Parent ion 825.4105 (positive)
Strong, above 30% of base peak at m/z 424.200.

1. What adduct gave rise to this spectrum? [2M+Na]+
2. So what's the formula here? C25H27N3O2
3. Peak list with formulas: 424.200 C25H27N3NaO2+
4. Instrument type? Bruker timsTOF Pro 2
5. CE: 60 eV
6. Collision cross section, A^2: 286.1
